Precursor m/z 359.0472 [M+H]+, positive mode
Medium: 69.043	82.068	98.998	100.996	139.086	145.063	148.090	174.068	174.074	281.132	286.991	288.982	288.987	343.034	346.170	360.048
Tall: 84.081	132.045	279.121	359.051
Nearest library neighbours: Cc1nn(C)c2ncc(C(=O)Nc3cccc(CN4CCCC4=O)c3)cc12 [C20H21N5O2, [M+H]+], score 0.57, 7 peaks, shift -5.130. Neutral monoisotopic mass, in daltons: 358.0390. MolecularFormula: C14H15ClN2O5S. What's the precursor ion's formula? C14H16ClN2O5S+. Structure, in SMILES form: O=C(O)c1ccc(S(=O)(=O)N2CC(=O)N(CC3CC3)C2)cc1Cl. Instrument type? Bruker timsTOF Pro 2. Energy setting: 20/40/60 eV combined. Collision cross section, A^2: 181.7.
